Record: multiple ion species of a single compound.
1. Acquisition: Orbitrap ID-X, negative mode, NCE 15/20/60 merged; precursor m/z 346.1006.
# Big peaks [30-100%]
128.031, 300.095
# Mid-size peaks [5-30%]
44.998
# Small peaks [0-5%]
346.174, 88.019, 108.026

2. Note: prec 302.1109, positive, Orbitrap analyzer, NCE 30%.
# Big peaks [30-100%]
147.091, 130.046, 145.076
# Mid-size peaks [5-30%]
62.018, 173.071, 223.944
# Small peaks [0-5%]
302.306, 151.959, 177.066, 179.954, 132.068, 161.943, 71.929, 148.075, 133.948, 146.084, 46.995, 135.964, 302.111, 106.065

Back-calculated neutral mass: 301.1024 from 346.1006 as [M+HCOO]-, 301.1036 from 302.1109 as [M+H]+.
Which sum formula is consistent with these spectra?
C16H13F2N3O
Main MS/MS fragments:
from the [M+HCOO]- precursor, 300.095 C16H12F2N3O-, 128.031 C6H4F2N-
Which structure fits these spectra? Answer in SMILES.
Cn1cc(NC(=O)Nc2ccc(F)c(F)c2)c2ccccc21
Can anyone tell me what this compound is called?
1-(3,4-difluorophenyl)-3-(1-methyl-1H-indol-3-yl)urea
